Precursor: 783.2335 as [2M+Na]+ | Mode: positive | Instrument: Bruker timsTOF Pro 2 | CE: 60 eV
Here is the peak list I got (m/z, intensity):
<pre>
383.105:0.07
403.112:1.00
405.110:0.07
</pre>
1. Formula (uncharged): C18H19ClF2N4O
